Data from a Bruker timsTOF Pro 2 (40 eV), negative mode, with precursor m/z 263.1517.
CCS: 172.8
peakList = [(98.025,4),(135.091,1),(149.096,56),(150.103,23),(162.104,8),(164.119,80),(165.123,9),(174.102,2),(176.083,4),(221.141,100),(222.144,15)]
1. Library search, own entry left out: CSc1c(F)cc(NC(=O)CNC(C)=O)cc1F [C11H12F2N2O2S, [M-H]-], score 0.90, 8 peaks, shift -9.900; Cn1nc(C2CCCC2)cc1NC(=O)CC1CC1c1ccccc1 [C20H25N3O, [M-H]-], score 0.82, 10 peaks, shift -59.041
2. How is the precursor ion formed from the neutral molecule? [M-H]-
3. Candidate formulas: C13H20N4O2 (+1.3 ppm), C10H21FN4O3 (-3.0 ppm), C13H28OS2 (+3.1 ppm), C11H25N2O3P (-4.9 ppm), C12H25ClN2O2 (-5.6 ppm); 7 CHNOPSFCl formulas within 10 ppm
4. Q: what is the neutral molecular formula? C13H20N4O2
5. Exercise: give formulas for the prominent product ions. 221.141 C11H17N4O-; 164.119 C9H14N3-; 162.104 C9H12N3-
6. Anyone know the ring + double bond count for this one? 6
7. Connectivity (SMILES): CC(=O)NCC(=O)Nc1cc(C2CCCC2)nn1C
